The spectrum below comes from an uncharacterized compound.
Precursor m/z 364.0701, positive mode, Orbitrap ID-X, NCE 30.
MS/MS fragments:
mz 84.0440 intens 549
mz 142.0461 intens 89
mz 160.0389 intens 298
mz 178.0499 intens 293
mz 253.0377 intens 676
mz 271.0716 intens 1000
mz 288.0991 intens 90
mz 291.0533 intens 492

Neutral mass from [M+H]+: 364.0701 - 1.0073 = 363.0628 Da.
Accurate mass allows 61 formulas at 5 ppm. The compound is C16H14ClN3O5 (+1.7 ppm, 11 rings plus double bonds).
How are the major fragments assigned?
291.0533 C14H12ClN2O3+, loss of C2H3NO2
288.0991 C14H14N3O4+, loss of C2HClO
271.0716 C14H11N2O4+, loss of C2H4ClNO
253.0377 C11H10ClN2O3+, loss of C5H5NO2
160.0389 C9H6NO2+, loss of C7H9ClN2O3
84.0440 C4H6NO+, loss of C12H9ClN2O4
Substructure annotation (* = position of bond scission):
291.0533 *CCC(*)N1C(=O)c2cccc(CNC(=O)CCl)c2C1=O
288.0991 *NCc1cccc2c1C(=O)N(C1CCC(=O)NC1=O)C2=O
271.0716 *Cc1cccc2c1C(=O)N(C1CCC(=O)NC1=O)C2=O
253.0377 *N1C(=O)c2cccc(CNC(=O)CCl)c2C1=O
Answer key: TNF-alpha-IN-1 (C16H14ClN3O5); SMILES O=C(CCl)NCc1cccc2c1C(=O)N(C1CCC(=O)NC1=O)C2=O
Exact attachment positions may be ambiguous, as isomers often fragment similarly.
